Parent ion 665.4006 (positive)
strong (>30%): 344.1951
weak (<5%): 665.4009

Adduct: [2M+Na]+
What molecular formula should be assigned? C17H27N3O3
Instrument: Bruker timsTOF Pro 2
Collision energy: 20 eV
Collision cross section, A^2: 258.1
